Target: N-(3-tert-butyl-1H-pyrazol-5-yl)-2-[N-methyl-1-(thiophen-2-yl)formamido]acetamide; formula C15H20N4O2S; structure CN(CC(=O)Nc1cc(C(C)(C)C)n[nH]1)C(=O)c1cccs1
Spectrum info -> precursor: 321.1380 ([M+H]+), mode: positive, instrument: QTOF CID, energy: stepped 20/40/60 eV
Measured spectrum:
SHORT [<5%]:
82.9949 [C4H3S+]
MEDIUM [5-30%]:
154.0326 [C7H8NOS+]
TALL [>30%]:
110.9901 [C5H3OS+],182.0276 [C8H8NO2S+]
CCS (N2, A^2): 181.2
